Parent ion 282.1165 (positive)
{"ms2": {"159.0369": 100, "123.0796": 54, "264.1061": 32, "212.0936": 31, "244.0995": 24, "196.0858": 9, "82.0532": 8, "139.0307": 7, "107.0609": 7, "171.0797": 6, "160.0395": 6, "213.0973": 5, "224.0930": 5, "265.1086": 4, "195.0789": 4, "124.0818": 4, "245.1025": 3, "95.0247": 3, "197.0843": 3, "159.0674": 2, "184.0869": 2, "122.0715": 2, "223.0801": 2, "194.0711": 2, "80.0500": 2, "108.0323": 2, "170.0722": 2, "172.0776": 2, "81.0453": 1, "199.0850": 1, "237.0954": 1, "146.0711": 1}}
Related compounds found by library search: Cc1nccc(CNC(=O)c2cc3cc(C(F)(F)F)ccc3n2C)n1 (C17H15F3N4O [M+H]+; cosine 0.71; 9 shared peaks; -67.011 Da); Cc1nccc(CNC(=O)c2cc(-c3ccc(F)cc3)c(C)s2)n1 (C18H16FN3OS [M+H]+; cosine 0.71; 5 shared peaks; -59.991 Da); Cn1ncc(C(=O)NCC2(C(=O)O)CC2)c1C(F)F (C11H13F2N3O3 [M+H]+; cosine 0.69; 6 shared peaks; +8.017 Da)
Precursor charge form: [M+H]+
Monoisotopic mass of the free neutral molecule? 281.1088
Proposed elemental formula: C12H13F2N5O
Name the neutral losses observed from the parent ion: H2O (water) to 264.1061
2D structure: Cc1nccc(CNC(=O)c2ccn(CC(F)F)n2)n1
What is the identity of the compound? 1-(2,2-difluoroethyl)-N-[(2-methylpyrimidin-4-yl)methyl]-1H-pyrazole-3-carboxamide
MS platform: Bruker timsTOF Pro 2
Energy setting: 40 eV
CCS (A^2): 164.3
